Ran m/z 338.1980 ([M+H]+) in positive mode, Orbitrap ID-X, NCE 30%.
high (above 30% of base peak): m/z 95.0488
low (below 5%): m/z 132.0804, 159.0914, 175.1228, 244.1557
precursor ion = C19H24N5O+
formula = C19H23N5O
smiles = c1cccc(N2CCN(Cc3cn(Cc4ccc(C)o4)nn3)CC2)c1
name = 1-({1-[(5-methylfuran-2-yl)methyl]-1H-1,2,3-triazol-4-yl}methyl)-4-phenylpiperazine
